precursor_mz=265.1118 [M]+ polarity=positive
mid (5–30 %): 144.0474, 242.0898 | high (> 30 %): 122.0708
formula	C12H17N4OS+
instrument	Orbitrap ID-X
collision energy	NCE 20%
